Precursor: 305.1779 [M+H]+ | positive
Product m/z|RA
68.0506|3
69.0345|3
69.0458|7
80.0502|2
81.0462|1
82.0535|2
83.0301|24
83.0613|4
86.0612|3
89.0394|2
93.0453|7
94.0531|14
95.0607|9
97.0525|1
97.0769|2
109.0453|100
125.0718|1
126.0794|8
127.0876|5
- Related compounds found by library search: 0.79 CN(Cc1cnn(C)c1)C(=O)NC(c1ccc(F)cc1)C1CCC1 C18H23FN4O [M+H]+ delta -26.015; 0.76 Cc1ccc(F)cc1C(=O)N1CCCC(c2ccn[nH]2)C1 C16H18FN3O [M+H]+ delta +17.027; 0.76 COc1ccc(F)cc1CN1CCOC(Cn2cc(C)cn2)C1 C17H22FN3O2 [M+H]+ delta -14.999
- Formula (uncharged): C16H21FN4O
- Precursor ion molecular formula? C16H22FN4O+
- Loss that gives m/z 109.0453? C9H16N4O
- Structure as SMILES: CC(CCc1ccccc1F)NC1COCC1n1ccnn1
- Instrument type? Bruker timsTOF Pro 2
- Energy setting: 60 eV
- Collision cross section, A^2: 164.4
